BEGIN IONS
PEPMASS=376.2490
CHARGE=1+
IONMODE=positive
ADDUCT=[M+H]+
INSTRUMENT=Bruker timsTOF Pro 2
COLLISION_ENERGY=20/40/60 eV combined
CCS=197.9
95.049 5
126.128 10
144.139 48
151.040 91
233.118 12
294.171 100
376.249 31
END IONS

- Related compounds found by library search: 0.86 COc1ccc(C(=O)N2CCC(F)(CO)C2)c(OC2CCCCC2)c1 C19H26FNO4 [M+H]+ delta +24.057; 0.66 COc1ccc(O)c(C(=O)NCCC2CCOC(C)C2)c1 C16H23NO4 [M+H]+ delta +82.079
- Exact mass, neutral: 375.2410
- Molecular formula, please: C22H33NO4
- Assigned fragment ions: 294.171 C16H24NO4+, 233.118 C14H17O3+, 151.040 C8H7O3+, 144.139 C8H18NO+, 126.128 C8H16N+
- Neutral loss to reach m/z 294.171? C6H10
- Give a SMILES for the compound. C1(Oc2cc(OC)ccc2C(=O)N2CCC(CO)(CCC)C2)CCCCC1
